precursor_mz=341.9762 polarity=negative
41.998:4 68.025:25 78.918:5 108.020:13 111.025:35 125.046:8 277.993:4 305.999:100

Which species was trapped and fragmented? [M+Cl]-. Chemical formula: C11H10BrN5O. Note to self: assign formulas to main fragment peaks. 305.999 C11H9BrN5O-, 125.046 C4H5N4O-, 108.020 C4H2N3O-, 78.918 Br-, 68.025 C2H2N3-, 41.998 CNO-. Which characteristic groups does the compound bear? amide; benzene ring; aryl bromide. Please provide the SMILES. O=C(Cn1cncn1)NN=Cc1cccc(Br)c1. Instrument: Orbitrap ID-X. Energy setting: NCE 30.
